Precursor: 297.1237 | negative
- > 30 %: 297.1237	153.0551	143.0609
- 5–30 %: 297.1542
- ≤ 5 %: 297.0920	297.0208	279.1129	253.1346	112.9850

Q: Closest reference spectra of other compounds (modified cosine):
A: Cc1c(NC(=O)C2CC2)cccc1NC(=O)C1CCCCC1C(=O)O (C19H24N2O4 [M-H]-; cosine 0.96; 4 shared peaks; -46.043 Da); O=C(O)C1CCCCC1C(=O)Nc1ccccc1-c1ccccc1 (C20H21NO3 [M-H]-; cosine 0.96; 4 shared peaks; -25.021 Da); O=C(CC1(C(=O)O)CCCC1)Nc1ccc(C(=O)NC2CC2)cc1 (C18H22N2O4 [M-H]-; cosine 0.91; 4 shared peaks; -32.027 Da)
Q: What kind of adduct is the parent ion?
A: [M-H]-
Q: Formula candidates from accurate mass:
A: C12H19ClN6O (+0.3 ppm), C17H18N2O3 (-2.6 ppm), C10H15FN8O2 (+2.6 ppm); 16 CHNOPSFCl formulas within 5 ppm
Q: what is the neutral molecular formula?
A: C17H18N2O3
Q: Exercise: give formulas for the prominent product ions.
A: 279.1129 C17H15N2O2-, 153.0551 C8H9O3-, 143.0609 C9H7N2-
Q: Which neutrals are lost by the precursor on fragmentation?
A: H2O (water) to 279.1129
Q: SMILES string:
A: C1CCCC(C(=O)Nc2cnc3ccccc3c2)C1C(=O)O
Q: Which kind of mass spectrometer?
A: Orbitrap ID-X
Q: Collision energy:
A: NCE 20
